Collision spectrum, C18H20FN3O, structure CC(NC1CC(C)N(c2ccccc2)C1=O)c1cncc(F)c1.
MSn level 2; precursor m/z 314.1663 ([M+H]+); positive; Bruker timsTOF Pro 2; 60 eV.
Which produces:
strong (>30%): 120.0813 [C8H10N+]
medium (5-30%): 124.0562 [C7H7FN+] 118.0657 [C8H8N+] 104.0508 103.0549 98.0406 [C5H5FN+] 96.0249 [C5H3FN+] 77.0394
Ion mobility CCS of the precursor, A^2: 174.8
